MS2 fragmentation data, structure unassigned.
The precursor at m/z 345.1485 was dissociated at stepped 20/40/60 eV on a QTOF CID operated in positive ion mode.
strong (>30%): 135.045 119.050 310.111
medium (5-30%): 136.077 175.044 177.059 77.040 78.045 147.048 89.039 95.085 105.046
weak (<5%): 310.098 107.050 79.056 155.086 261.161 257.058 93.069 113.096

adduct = [M+NH4]+
neutral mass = 327.1140
diagnostic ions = 77.040 = phenyl
formula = C15H21NO5S
rdbe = 6
groups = carboxylic acid; sulfonamide; benzene ring
name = 3-{[2-(oxan-4-yl)ethanesulfonamido]methyl}benzoic acid
smiles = O=C(O)c1cccc(CNS(=O)(=O)CCC2CCOCC2)c1
